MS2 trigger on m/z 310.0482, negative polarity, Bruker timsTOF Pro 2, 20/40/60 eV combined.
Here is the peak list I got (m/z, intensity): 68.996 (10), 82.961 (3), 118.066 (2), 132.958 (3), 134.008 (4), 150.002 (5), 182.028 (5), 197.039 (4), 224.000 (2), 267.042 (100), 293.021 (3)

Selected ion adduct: [M-H]-
Formula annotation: C10H12F3N3O3S
What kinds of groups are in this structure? sulfone, aniline nitrogen, urea, benzene ring, trifluoromethyl
Record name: {2-[(2-trifluoromethanesulfonylphenyl)amino]ethyl}urea
Can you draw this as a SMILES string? NC(=O)NCCNc1ccccc1S(=O)(=O)C(F)(F)F
